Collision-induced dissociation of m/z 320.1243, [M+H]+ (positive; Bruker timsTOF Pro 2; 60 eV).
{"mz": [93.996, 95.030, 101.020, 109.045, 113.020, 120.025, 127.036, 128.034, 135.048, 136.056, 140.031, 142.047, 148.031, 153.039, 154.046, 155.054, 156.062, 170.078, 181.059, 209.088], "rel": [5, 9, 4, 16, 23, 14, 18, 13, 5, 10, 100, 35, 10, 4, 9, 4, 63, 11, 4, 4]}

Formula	C13H19F2N3O2S
Groups	aniline nitrogen, sulfonamide, benzene ring, aryl fluoride
Smiles	CNS(=O)(=O)N1CCN(c2ccc(F)cc2F)CCC1C
Name	4-(2,4-difluorophenyl)-N,7-dimethyl-1,4-diazepane-1-sulfonamide
